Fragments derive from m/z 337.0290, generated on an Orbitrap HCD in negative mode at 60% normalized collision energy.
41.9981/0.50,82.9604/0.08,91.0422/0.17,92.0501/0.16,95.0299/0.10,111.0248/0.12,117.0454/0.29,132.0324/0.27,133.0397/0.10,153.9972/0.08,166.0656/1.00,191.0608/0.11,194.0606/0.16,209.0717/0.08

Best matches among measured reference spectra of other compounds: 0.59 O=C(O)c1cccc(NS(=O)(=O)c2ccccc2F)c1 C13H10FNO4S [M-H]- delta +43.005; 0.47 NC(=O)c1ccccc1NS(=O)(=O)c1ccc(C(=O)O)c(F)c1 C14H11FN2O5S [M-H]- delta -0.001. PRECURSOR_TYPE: [M-H]-. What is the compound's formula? C14H11FN2O5S. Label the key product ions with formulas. 133.0397 C7H5N2O-; 117.0454 C7H5N2-; 111.0248 C6H4FO-; 95.0299 C6H4F-; 92.0501 C6H6N-; 91.0422 C6H5N-; 41.9981 CNO-. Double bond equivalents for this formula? 10. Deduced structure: NC(=O)c1ccccc1NS(=O)(=O)c1ccc(C(=O)O)cc1F.
